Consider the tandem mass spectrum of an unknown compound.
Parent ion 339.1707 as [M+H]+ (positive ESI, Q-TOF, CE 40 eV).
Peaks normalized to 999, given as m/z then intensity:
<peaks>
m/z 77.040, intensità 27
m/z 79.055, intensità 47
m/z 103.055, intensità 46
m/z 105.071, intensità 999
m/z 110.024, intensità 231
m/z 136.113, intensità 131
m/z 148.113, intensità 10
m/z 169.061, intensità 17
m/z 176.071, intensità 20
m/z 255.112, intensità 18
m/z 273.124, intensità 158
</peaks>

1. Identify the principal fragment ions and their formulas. 273.124 C15H17N2O3+, 136.113 C9H14N+, 110.024 C5H4NO2+, 105.071 C8H9+, 103.055 C8H7+, 79.055 C6H7+
2. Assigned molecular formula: C20H22N2O3
3. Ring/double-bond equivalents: 11
4. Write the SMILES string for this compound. CN(CCc1ccccc1)C(=O)CN1C(=O)C2C3C=CC(C3)C2C1=O
